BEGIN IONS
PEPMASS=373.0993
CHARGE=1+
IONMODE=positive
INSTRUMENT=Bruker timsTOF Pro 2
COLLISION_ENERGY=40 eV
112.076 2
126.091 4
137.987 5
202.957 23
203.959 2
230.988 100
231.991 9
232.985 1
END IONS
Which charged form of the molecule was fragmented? [M+H]+. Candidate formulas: C16H21ClN2O4S (+2.6 ppm), C12H20O13 (+4.4 ppm), C9H18ClFN8O3S (+6.7 ppm), C15H18FN2O6P (+9.1 ppm); 147 CHNOPSFCl formulas within 10 ppm. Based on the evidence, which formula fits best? C16H21ClN2O4S. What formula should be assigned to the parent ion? C16H22ClN2O4S+. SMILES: CCS(=O)(=O)c1ccc(Cl)c(C(=O)N2CC3OCCN(C)C3C2)c1.
